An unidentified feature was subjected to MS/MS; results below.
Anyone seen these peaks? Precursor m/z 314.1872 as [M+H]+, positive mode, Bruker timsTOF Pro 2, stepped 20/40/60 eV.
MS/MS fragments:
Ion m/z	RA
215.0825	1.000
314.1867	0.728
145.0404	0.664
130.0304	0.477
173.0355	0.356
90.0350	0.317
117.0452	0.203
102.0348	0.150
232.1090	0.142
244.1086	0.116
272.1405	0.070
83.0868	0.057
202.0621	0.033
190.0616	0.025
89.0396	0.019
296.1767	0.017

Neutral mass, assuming [M+H]+: 314.1872 - 1.0073 = 313.1799 Da.
A 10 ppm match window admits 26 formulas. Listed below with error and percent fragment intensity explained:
C11H23N9S +0.7 ppm, 81%
C16H28NO3P -2.4 ppm, 77%
C18H23N3O2 +2.9 ppm, 100%
C13H24ClN7 +5.6 ppm, 90%
C11H20FN9O +7.8 ppm, 69%
Anyone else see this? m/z 296.1767 fits C18H22N3O+ from C18H23N3O2 but nothing from C13H24ClN7.
Taking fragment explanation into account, C18H23N3O2 ranks highest (+2.9 ppm; RDBE 9).
Identify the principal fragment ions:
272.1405 C15H18N3O2+, loss of propene (C3H6)
244.1086 C13H14N3O2+, loss of C5H10
232.1090 C12H14N3O2+, loss of C6H10
215.0825 C12H11N2O2+, loss of C6H13N
173.0355 C9H5N2O2+, loss of C9H19N
145.0404 C8H5N2O+, loss of C10H19NO
130.0304 C8H4NO+, loss of C10H20N2O
117.0452 C7H5N2+, loss of C11H19NO2
90.0350 C6H4N+, loss of C12H20N2O2
Fragments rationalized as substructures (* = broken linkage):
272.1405 *n1nc(C(=O)N2CCCC2(C)C)c2ccccc2c1=O
244.1086 *CN(*)C(=O)c1nn(C(C)C)c(=O)c2ccccc12
232.1090 *N(*)C(=O)c1nn(C(C)C)c(=O)c2ccccc12
215.0825 *C(=O)c1nn(C(C)C)c(=O)c2ccccc12
Record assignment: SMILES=CC(C)n1nc(C(=O)N2CCCC2(C)C)c2ccccc2c1=O; formula=C18H23N3O2
